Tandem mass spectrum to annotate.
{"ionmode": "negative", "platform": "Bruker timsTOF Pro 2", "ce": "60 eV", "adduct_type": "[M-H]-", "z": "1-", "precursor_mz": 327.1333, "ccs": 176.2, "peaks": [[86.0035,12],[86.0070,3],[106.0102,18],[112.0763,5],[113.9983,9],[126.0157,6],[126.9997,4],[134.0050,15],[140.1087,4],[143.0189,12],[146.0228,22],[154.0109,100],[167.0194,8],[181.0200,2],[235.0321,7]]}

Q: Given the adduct [M-H]-, what is the neutral mass? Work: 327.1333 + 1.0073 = 328.1406 Da.
Of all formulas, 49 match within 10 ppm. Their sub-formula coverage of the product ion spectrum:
C11H17FN8O3 -0.6 ppm, 93%
C16H19F3N2O2 +2.2 ppm, 96%
C11H20N8O2S -7.4 ppm, 95%
Fragment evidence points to C16H19F3N2O2; deviation +2.2 ppm, 7 rings plus double bonds.
Fragments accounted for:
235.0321 C11H5F2N2O2-, loss of C5H13F
167.0194 C8H3F2NO-, loss of C8H15FNO
154.0109 C7H2F2NO-, loss of C9H16FNO
146.0228 C6H3F3N-, loss of C10H15NO2
140.1087 C8H14NO-, loss of C8H4F3NO
134.0050 C7HFNO-, loss of C9H17F2NO
126.0157 C6H2F2N-, loss of C10H16FNO2
112.0763 C6H10NO-, loss of C10H8F3NO
106.0102 C6HFN-, loss of C10H17F2NO2
Proposed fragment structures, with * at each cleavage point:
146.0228 *Nc1ccc(F)c(F)c1F
140.1087 *N(CCC)C(=O)C1CCC1
Everything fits 2-(1-cyclobutyl-N-propylformamido)-N-(2,3,4-trifluorophenyl)acetamide, C16H19F3N2O2, SMILES CCCN(CC(=O)Nc1ccc(F)c(F)c1F)C(=O)C1CCC1.
